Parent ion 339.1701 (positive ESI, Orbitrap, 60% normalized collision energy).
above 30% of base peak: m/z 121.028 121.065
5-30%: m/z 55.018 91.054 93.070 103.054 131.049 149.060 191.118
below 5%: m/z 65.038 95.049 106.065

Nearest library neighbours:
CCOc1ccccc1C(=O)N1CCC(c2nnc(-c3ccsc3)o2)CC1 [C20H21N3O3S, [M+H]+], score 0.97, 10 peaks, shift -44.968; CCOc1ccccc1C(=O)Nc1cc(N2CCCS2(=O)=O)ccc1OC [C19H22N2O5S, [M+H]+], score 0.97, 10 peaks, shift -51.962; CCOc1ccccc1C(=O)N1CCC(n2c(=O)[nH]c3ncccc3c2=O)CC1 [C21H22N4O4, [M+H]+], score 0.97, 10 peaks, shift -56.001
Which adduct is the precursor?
[M+H]+
Mass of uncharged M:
338.1630
State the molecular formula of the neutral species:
C20H22N2O3
Give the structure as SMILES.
CCOc1ccccc1C(=O)Nc1ccc(C)c(N2CCCC2=O)c1
